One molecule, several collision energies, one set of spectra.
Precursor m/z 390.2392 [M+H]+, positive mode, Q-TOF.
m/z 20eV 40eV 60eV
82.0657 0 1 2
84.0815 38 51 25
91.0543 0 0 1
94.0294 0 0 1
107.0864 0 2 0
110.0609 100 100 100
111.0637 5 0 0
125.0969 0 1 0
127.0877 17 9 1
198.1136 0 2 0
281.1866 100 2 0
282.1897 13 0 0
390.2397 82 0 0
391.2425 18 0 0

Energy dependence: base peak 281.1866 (C15H25N2O3+) at low CE -> 110.0609 (C6H8NO+) at high CE.
- Empirical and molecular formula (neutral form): C21H31N3O4
- Deduced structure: Cc1cnccc1OC1CCN(C(=O)NC2CCOC3(CCOCC3)C2)CC1
